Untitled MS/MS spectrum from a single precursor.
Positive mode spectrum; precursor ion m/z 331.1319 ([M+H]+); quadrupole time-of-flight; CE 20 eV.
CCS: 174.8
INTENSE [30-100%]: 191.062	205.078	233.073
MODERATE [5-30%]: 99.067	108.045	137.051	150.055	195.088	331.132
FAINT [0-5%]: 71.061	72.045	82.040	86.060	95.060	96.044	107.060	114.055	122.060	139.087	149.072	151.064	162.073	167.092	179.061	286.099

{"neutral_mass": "330.1241", "precursor_ion": "C15H16FN6O2+", "fragments": "233.073 C12H10FN2O2+; 205.078 C11H10FN2O+; 191.062 C10H8FN2O+; 137.051 C7H6FN2+; 99.067 C3H7N4+; 96.044 C5H6NO+; 82.040 C3H4N3+", "formula": "C15H15FN6O2", "rdbe": "11", "smiles": "O=C(CCCc1nc(-c2ccc(F)cc2)no1)NCc1c[nH]nn1"}
